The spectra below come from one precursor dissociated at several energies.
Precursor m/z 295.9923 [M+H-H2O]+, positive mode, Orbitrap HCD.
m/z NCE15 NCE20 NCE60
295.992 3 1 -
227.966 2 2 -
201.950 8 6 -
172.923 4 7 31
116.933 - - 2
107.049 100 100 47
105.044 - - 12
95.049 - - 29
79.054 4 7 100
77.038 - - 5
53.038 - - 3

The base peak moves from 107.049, C7H7O+, at the lowest energy to 79.054, C6H7+, at the highest.
1. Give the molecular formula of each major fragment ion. 172.923 C5H2BrO2+, 107.049 C7H7O+, 95.049 C6H7O+, 79.054 C6H7+
2. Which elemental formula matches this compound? C12H12BrNO4
3. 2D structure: O=C(NCCC(O)c1ccco1)c1ccc(Br)o1
